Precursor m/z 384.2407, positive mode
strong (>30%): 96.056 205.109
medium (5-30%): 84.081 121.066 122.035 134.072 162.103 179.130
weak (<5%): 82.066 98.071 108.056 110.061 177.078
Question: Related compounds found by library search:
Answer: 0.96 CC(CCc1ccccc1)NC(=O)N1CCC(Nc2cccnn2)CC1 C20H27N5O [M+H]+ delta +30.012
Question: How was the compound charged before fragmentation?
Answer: [M+H]+
Question: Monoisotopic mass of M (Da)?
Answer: 383.2321
Question: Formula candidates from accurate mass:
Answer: C21H29N5O2 (+3.4 ppm), C17H35ClFN3O3 (-4.4 ppm), C21H37NOS2 (+4.6 ppm), C13H33N7O4S (+5.1 ppm); 35 CHNOPSFCl formulas within 10 ppm
Question: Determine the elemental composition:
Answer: C21H29N5O2
Question: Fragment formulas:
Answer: 205.109 C10H13N4O+, 179.130 C9H15N4+, 162.103 C9H12N3+, 96.056 C4H6N3+, 84.081 C5H10N+
Question: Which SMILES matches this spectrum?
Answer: C(Cc1ccc(OC)cc1)C(C)NC(=O)N1CCC(Nc2cccnn2)CC1
Question: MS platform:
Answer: Bruker timsTOF Pro 2
Question: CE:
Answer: 40 eV
Question: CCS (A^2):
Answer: 187.4
